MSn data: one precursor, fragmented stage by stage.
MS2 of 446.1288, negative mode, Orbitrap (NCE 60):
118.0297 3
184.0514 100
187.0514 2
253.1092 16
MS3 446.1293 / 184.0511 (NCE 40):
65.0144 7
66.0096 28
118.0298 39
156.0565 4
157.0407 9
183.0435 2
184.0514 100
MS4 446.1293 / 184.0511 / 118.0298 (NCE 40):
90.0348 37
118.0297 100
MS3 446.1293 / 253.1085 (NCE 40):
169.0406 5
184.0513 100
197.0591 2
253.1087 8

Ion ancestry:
C23H20N5O3S-, minus C9H7NO2S gives C14H13N4O-
Adduct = [M-H]-
Formula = C23H21N5O3S
Class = Piperazines
Name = Amuvatinib
Smiles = S=C(NCc1ccc2c(c1)OCO2)N1CCN(c2ncnc3c2oc2ccccc23)CC1
